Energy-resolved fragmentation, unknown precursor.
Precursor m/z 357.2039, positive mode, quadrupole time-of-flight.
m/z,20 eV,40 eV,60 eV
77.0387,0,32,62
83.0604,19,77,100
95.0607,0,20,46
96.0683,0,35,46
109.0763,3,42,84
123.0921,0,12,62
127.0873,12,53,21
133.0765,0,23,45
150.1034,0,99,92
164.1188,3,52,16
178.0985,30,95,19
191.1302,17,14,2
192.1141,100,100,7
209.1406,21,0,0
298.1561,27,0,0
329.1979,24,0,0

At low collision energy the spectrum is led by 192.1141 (C10H14N3O+); at high energy, 83.0604 (C4H7N2+) takes over.
1. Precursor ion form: [M+H]+
2. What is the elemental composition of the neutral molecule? C18H24N6O2
3. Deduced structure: C#CCCC1(CCC(=O)NC2CCC(=O)N(C)C2c2nccn2C)N=N1
